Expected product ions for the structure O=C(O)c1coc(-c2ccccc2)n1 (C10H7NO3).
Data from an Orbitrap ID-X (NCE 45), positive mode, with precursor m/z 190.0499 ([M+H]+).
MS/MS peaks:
#M/Z;Height
89.038;0.10
116.049;1.00
144.044;0.06
162.055;0.10
190.050;0.06
